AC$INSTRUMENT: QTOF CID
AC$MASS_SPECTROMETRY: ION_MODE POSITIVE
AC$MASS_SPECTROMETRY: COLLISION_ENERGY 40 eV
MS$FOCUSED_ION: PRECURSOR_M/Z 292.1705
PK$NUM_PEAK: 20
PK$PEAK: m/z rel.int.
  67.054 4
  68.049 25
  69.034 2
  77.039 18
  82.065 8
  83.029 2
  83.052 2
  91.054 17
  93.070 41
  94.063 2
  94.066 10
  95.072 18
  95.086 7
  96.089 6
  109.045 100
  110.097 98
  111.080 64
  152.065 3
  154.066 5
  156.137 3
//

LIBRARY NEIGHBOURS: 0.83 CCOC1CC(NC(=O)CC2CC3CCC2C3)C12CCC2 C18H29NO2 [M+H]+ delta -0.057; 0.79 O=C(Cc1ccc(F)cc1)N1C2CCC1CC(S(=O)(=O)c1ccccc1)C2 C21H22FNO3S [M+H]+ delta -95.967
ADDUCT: [M+H-H2O]+
NEUTRAL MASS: 309.1740
FORMULA: C17H24FNO3
SMILES: CCOC1CC(O)(CNC(=O)Cc2cccc(F)c2)C1(C)C
